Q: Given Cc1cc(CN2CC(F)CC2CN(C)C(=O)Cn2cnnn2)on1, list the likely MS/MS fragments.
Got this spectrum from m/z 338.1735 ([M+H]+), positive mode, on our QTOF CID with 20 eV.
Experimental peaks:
mz,intensity,formula
183.0935,100,C9H12FN2O+
197.1094,55,C10H14FN2O+
128.0832,8,
96.0451,7,
85.0767,7,C4H9N2+
214.1229,6,
170.1100,4,
114.0723,3,C6H9FN+
310.1684,3,
338.1741,3,C14H21FN7O2+
268.1460,2,C13H19FN3O2+
163.0872,2,
175.0874,2,
Ion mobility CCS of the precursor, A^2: 173.9
